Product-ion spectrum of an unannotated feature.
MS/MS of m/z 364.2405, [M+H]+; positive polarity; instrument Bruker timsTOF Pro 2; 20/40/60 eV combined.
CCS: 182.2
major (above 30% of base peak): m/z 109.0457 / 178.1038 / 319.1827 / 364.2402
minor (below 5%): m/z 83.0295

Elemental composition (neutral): C20H30FN3O2. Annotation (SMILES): CN(C)C1(CNC(=O)C2CCCN2Cc2ccc(F)cc2)CCOCC1.
